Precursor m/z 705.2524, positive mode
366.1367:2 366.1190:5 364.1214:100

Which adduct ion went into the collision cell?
[2M+Na]+
Molecular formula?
C17H19N5OS
Major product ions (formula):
364.1214 C17H19N5NaOS+
Which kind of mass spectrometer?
Bruker timsTOF Pro 2
Which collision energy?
40 eV
CCS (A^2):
247.3
